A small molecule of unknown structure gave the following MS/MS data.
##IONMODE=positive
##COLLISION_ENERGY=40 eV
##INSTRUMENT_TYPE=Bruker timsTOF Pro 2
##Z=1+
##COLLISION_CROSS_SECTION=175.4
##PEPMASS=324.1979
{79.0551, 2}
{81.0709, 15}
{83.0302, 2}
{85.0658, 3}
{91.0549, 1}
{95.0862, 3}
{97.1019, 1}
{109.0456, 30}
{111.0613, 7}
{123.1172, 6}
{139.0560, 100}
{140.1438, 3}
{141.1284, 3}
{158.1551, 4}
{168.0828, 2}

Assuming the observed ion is [M+H]+, M is 324.1979 - 1.0073 = 323.1906 Da.
19 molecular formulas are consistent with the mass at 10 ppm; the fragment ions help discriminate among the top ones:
C18H26FNO3 +2.9 ppm, 94%
C16H23F2N5 -4.7 ppm, 33%
C12H27FN5O2P +6.1 ppm, 22%
C11H23F2N7O2 +7.7 ppm, 21%
Result: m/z 158.1551 explained (C9H20NO+, C18H26FNO3); not explained (C16H23F2N5).
Since C18H26FNO3 explains more fragment intensity than any rival, it was chosen (+2.9 ppm, RDBE 6).
Product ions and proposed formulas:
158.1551 C9H20NO+, loss of C9H7FO2
141.1284 C9H17O+, loss of C9H10FNO2
139.0560 C8H8FO+, loss of C10H19NO2
123.1172 C9H15+, loss of C9H12FNO3
111.0613 C7H8F+, loss of C11H19NO3
109.0456 C7H6F+, loss of C11H21NO3; fluorobenzyl
81.0709 C6H9+, loss of C12H18FNO3
The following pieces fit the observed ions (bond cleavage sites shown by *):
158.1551 *NCC1CCCOC1C(C)C
141.1284 *CC1CCCOC1C(C)C
139.0560 *Cc1cc(F)ccc1OC
111.0613 *Cc1cc(F)ccc1*
We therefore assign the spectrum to COc1ccc(F)cc1CC(=O)NCC1CCCOC1C(C)C, a compound of formula C18H26FNO3.
